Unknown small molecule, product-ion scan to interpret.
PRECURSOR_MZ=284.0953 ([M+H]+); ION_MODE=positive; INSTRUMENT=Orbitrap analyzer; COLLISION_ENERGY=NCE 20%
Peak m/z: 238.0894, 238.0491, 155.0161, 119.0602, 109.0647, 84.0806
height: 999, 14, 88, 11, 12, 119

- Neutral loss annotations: CH2O2 (formic acid (or H2O + CO)) to 238.0894
- Neutral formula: C13H17NO4S
- Can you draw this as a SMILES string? Cc1ccc(S(=O)(=O)N2CCCCC2C(=O)O)cc1
